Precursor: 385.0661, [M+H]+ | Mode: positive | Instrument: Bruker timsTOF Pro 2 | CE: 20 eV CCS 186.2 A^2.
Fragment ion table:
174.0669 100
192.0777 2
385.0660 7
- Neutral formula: C18H17BrN4O
- What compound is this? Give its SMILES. C(=O)(NC1CC1c1ccc(Br)cc1)c1cnn2c(C)cc(C)nc12
